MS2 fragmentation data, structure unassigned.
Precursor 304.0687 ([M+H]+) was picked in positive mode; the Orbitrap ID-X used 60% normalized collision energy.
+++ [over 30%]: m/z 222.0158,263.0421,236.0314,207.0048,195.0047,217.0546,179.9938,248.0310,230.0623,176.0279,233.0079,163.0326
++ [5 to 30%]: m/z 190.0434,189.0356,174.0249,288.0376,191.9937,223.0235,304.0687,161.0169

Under [M+H]+, neutral M equals 304.0687 - 1.0073 = 303.0614 Da.
Within 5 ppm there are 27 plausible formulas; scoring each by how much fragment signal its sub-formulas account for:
C7H12F3N5O3S +0.4 ppm, 100%
C13H13N5S2 +0.6 ppm, 100%
C12H15ClFN3OS +1.9 ppm, 91%
Equal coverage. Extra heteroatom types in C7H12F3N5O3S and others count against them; C13H13N5S2 stands (+0.6 ppm, RDBE 10).
My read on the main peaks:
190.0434 C9H8N3S+, loss of C4H6N2S
189.0356 C9H7N3S+, loss of C4H7N2S
176.0279 C8H6N3S+, loss of C5H8N2S
174.0249 C9H6N2S+, loss of C4H8N3S
163.0326 C8H7N2S+, loss of C5H7N3S
Formula C13H13N5S2 - structure CNc1nc(-c2cccc(-c3csc(NC)n3)n2)cs1.
